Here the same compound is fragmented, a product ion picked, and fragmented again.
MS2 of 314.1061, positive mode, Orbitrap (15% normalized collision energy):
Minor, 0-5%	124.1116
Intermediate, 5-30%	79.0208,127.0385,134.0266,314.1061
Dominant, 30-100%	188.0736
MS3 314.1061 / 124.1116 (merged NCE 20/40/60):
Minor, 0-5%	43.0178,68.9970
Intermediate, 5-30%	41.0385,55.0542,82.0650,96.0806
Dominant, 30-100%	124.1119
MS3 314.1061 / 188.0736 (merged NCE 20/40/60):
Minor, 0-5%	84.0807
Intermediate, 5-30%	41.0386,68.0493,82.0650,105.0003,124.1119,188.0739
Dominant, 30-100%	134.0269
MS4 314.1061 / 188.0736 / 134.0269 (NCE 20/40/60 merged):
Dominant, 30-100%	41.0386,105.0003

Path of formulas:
C14H20NO5S+, minus C6H6O3 gives C8H14NO2S+, minus C4H6 gives C4H8NO2S+
{"adduct": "[M+H]+", "formula": "C14H19NO5S", "smiles": "C1CC(Oc2cc(C)oc(=O)c2)CCN1S(=O)(=O)C1CC1"}
